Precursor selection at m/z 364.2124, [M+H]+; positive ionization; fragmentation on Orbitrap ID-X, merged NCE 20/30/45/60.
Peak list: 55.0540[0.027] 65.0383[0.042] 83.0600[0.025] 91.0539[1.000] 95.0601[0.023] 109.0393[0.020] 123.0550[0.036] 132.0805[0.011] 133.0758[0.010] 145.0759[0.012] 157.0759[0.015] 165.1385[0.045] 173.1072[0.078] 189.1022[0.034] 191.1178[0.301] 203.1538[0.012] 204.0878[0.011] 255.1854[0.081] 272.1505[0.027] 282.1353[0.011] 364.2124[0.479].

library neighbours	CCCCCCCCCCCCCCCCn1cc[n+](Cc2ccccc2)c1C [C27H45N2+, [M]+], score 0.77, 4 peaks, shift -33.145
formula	C21H25N5O
fragments	191.1178 C11H15N2O+; 173.1072 C11H13N2+; 165.1385 C10H17N2+; 123.0550 C6H7N2O+; 91.0539 C7H7+
rdbe	12
name	N-(1-benzyl-1H-pyrazol-4-yl)-3-cyclohexyl-1-methyl-1H-pyrazole-4-carboxamide
smiles	Cn1cc(C(=O)Nc2cnn(Cc3ccccc3)c2)c(C2CCCCC2)n1
